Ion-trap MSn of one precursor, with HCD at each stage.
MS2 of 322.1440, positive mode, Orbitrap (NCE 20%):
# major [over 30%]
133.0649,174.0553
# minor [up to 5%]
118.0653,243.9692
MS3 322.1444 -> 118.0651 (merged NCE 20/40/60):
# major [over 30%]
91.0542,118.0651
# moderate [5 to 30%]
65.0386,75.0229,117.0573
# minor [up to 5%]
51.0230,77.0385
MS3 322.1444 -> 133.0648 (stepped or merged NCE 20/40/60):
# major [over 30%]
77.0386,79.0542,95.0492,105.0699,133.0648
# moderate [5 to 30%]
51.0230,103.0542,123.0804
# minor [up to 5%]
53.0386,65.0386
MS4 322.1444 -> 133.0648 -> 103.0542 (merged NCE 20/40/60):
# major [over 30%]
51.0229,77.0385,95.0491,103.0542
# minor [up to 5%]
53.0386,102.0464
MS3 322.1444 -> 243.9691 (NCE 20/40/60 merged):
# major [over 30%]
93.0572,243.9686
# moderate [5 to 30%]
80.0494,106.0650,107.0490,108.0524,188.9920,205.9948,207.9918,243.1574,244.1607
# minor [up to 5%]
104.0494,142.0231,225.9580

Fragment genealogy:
C20H20NO3+ -(C12H12O3)-> C8H8N+
C20H20NO3+ -(C11H11NO2)-> C9H9O+ -(CH2O)-> C8H7+
Question: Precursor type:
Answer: [M+H]+
Question: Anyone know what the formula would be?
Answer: C20H19NO3
Question: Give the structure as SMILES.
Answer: Cc1ccc(C(=O)CC(C(=O)O)c2c[nH]c3ccccc23)c(C)c1
Question: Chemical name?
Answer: Auxinole
